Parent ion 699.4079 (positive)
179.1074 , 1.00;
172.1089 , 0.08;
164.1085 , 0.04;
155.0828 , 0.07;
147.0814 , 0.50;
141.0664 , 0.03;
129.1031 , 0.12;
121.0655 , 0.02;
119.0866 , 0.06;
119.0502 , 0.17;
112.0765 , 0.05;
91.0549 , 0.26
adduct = [2M+H]+
formula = C18H27N3O4
groups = lactam; methoxy; urea; benzene ring
name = 3-[1-(4-ethoxyphenyl)-2-methoxyethyl]-1-(1-methyl-6-oxopiperidin-3-yl)urea
smiles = CCOc1ccc(C(COC)NC(=O)NC2CCC(=O)N(C)C2)cc1
instrument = Bruker timsTOF Pro 2
collision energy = 60 eV
ccs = 262.9
